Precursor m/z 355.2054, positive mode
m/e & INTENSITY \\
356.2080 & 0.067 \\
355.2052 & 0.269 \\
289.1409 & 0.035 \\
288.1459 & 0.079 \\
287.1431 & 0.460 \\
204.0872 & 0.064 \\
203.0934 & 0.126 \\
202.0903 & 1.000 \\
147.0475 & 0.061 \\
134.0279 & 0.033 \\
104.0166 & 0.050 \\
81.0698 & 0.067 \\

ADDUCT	[M+H]+
FORMULA	C18H30N2O3S
PRECURSOR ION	C18H31N2O3S+
FRAGMENTS	287.1431 C13H23N2O3S+, 202.0903 C9H16NO2S+, 147.0475 C6H11O2S+, 134.0279 C4H8NO2S+, 104.0166 C3H6NOS+, 81.0698 C6H9+
GROUPS	amide; sulfone; tertiary amine
SMILES	CC(C1CC1)N(C(=O)CN1CCC2(CCC2)S(=O)(=O)CC1)C1CC1
INSTRUMENT	Bruker timsTOF Pro 2
COLLISION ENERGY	20/40/60 eV combined
CCS	188.2
